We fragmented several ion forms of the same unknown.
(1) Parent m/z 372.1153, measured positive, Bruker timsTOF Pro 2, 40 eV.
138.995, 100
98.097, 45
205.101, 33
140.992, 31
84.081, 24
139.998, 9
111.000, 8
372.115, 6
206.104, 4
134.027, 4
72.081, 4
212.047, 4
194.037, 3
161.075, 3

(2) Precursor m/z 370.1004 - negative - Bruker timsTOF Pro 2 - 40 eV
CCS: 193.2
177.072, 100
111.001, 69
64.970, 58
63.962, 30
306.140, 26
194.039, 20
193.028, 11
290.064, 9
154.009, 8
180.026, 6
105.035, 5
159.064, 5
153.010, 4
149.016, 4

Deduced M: 371.1080 from 372.1153 as [M+H]+, 371.1077 from 370.1004 as [M-H]-.
Q: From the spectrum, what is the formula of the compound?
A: C16H22ClN3O3S
Q: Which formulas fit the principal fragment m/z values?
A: from the [M+H]+ precursor, 138.995 C7H4ClO+, 134.027 C4H8NO2S+, 111.000 C6H4Cl+, 98.097 C6H12N+, 84.081 C5H10N+
Q: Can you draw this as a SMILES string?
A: C1CCCN1CCNS(=O)(=O)C1CN(C(=O)c2cccc(Cl)c2)C1
